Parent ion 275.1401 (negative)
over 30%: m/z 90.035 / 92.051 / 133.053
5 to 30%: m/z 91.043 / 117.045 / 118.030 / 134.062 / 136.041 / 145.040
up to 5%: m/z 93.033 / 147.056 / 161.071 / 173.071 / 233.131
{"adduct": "[M-H]-", "neutral_mass": "276.1474", "formula": "C15H20N2O3", "precursor_ion": "C15H19N2O3-", "fragments": "134.062 C8H8NO-; 133.053 C8H7NO-; 118.030 C7H4NO-; 92.051 C6H6N-; 90.035 C6H4N-", "smiles": "CC(=O)Nc1cccc(C(=O)N2CCOCC2(C)C)c1", "name": "N-[3-(3,3-dimethylmorpholine-4-carbonyl)phenyl]acetamide", "instrument": "Bruker timsTOF Pro 2", "collision_energy": "60 eV", "ccs": "167.1"}
